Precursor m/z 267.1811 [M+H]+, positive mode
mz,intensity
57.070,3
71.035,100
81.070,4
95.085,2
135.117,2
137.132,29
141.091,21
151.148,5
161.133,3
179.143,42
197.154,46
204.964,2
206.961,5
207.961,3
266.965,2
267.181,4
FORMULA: C13H22N4O2
FRAGMENTS: 197.154 C12H21O2+; 179.143 C12H19O+; 141.091 C8H13O2+; 137.132 C10H17+; 71.035 CH3N4+
GROUPS: carboxylic acid
SMILES: CC(C)(C)C1CCC(CC(=O)O)(n2cnnn2)CC1
INSTRUMENT: Orbitrap ID-X
COLLISION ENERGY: NCE 15
